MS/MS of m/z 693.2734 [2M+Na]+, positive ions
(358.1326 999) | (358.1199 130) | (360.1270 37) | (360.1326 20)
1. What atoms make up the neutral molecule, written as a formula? C15H21N5O2S
2. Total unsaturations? 8
3. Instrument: Bruker timsTOF Pro 2
4. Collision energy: 20 eV
